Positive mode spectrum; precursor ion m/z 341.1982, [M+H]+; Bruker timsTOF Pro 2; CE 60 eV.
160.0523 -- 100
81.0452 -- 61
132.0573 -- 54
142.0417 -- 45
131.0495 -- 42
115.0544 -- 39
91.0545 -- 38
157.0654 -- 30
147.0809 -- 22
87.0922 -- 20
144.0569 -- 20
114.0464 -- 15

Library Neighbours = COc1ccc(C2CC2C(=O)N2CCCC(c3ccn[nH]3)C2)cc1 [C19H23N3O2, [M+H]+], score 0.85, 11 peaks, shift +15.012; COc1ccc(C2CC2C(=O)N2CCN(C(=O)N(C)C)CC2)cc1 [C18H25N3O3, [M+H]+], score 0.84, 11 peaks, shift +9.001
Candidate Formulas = C11H26ClFN8O (+2.1 ppm), C19H24N4O2 (+2.9 ppm), C15H29FO7 (+3.5 ppm); 36 CHNOPSFCl formulas within 10 ppm
Formula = C19H24N4O2
Precursor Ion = C19H25N4O2+
Smiles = COc1ccc(C2CC2C(=O)N2CCN(Cc3cn[nH]c3)CC2)cc1
